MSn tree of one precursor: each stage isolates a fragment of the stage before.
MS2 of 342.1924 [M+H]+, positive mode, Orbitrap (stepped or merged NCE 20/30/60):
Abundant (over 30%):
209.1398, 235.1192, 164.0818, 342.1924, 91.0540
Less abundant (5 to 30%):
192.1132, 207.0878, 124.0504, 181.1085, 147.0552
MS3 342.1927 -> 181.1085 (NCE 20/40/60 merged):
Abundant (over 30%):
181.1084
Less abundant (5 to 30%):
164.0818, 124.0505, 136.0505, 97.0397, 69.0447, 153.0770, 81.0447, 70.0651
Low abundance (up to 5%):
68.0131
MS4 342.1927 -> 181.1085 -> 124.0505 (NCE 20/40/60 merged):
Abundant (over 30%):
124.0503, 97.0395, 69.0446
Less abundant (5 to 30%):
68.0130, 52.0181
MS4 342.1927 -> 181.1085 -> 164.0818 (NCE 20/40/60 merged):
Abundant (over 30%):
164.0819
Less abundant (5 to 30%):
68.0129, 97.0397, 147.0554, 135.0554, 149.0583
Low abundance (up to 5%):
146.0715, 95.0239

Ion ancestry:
C18H24N5O2+ -(C10H11NO)-> C8H13N4O+ -(C3H7N)-> C5H6N3O+
C18H24N5O2+ -(C10H11NO)-> C8H13N4O+ -(H3N)-> C8H10N3O+
- Write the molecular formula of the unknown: C18H23N5O2
- Molecule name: 1-BENZYL-3-[1-(3-ETHOXYPYRAZIN-2-YL)PYRROLIDIN-3-YL]UREA
- Can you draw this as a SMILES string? CCOc1nccnc1N1CCC(NC(=O)NCc2ccccc2)C1
